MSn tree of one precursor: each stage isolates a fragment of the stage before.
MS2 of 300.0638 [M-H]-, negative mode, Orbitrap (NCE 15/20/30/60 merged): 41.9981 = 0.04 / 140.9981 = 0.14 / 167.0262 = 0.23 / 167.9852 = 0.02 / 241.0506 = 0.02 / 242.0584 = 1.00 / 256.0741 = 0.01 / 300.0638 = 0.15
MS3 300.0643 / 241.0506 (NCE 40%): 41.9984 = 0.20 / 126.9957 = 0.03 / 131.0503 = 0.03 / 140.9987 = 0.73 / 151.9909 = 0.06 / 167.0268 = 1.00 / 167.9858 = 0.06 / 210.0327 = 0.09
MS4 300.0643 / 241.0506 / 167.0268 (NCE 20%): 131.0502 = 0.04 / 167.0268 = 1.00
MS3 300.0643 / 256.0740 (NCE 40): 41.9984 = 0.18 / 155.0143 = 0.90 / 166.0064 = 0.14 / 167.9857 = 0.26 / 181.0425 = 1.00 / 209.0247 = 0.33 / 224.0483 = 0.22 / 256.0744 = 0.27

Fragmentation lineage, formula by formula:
C13H15ClNO5-, minus C2H3O2 gives C11H12ClNO3-
C13H15ClNO5-, minus CO2 gives C12H15ClNO3-
{"formula": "C13H16ClNO5", "smiles": "COC(C)(C)C(=O)Nc1ccc(OCC(=O)O)c(Cl)c1"}
